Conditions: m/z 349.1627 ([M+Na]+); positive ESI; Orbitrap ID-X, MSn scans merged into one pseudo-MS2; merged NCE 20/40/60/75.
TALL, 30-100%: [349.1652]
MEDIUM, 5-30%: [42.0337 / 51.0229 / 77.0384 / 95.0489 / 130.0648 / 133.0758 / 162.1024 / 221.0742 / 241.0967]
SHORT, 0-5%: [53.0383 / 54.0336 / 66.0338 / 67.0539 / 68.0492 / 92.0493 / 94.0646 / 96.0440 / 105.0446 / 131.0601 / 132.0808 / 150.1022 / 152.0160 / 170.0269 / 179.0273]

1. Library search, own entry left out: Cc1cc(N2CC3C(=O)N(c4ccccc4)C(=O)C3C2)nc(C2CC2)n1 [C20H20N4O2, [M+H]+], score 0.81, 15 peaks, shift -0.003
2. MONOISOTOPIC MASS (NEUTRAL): 326.1743
3. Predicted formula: C18H22N4O2
4. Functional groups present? amide, pyridine, pyrrolidine
5. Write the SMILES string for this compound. O=C(CC1CCCC1)N1CCC(c2nc(-c3ccncc3)no2)C1
6. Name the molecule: 2-CYCLOPENTYL-1-{3-[3-(PYRIDIN-4-YL)-1,2,4-OXADIAZOL-5-YL]PYRROLIDIN-1-YL}ETHAN-1-ONE
